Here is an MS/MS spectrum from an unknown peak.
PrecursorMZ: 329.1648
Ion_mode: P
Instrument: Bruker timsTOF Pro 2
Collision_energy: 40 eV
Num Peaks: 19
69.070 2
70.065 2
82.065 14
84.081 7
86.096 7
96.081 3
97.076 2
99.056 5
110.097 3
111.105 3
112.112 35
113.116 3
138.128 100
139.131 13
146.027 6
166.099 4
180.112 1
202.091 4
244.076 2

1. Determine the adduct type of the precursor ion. [M+H]+
2. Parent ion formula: C14H25N4O3S+
3. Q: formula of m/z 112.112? C7H14N+
4. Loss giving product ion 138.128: C5H9N3O3S
5. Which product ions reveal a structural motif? 84.081 = tetrahydropyridinium (piperidine type)
6. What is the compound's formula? C14H24N4O3S
7. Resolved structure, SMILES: CCc1noc(CNC2CS(=O)(=O)CC2N2CCCCC2)n1
